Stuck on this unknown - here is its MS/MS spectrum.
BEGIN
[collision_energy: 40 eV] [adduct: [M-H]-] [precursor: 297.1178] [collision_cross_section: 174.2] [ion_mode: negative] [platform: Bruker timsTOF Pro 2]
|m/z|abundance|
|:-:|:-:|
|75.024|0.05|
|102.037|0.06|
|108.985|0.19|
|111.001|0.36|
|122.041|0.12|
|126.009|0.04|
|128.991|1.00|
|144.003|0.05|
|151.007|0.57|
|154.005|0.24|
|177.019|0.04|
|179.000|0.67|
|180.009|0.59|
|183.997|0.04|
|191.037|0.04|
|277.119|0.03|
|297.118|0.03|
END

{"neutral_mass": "298.1248", "precursor_ion": "C15H19ClFN2O-", "fragments": "180.009 C8H5ClN2O-; 179.000 C8H4ClN2O-; 151.007 C7H4ClN2-; 128.991 C6H3ClF-; 122.041 C7H5FN-; 111.001 C6H4Cl-; 108.985 C6H2Cl-; 75.024 C6H3-", "formula": "C15H20ClFN2O", "rdbe": "6", "groups": "amide, aniline nitrogen, benzene ring, aryl fluoride, aryl chloride", "name": "2-[(4-chloro-2-fluorophenyl)amino]-N-(2-methylcyclohexyl)acetamide", "smiles": "CC1CCCCC1NC(=O)CNc1ccc(Cl)cc1F"}
